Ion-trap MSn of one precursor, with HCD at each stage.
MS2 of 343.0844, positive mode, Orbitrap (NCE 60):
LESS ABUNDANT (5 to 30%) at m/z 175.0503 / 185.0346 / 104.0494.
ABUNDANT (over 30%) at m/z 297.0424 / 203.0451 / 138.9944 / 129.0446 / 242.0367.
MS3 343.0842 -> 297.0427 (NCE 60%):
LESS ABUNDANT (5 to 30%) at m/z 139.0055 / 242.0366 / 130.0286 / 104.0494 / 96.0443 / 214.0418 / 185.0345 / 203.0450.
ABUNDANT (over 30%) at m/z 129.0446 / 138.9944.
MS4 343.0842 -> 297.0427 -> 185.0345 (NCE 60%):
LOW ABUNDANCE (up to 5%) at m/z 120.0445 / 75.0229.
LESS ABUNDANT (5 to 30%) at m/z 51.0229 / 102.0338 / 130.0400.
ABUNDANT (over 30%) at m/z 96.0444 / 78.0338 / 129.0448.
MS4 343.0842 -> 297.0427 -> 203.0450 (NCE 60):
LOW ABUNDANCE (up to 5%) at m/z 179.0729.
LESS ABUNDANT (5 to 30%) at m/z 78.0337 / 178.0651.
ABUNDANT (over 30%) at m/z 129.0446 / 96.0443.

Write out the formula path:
C18H16ClN2O3+ -(C2H6O)-> C16H10ClN2O2+ -(C6H5Cl)-> C10H5N2O2+
Which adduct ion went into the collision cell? [M+H]+. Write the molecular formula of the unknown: C18H15ClN2O3. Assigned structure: CCOC(=O)c1c(N)c(C(=O)c2ccc(Cl)cc2)n2ccccc12.
